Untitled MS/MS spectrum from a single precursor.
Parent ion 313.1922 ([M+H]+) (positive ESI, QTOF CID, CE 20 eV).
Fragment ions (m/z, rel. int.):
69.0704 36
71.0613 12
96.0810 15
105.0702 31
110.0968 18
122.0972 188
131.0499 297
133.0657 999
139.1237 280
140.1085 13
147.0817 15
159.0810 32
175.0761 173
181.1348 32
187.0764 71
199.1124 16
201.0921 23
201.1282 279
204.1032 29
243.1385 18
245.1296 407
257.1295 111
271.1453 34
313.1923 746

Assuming [M+H]+, subtracting the adduct gives 313.1922 - 1.0073 = 312.1849 Da for the neutral.
There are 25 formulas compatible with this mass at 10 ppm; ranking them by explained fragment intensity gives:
C19H24N2O2 +3.7 ppm, 99%
C14H25ClN6 +6.4 ppm, 93%
C12H21FN8O +8.6 ppm, 72%
C10H26FN6O2P +3.3 ppm, 58%
C16H25FN2O3 0.0 ppm, 52%
m/z 181.1348 fits C19H24N2O2 (as C10H17N2O+) and rules out C14H25ClN6.
Consensus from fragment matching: C19H24N2O2 (+3.7 ppm error, RDBE 9).
Main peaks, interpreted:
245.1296 C14H17N2O2+, loss of C5H8
139.1237 C8H15N2+, loss of C11H10O2
133.0657 C9H9O+, loss of C10H16N2O
131.0499 C9H7O+, loss of C10H18N2O
122.0972 C8H12N+, loss of C11H13NO2
The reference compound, CC(C1CC1)N(CCC#N)C(=O)CC1CCOc2ccccc21, has the formula C19H24N2O2.
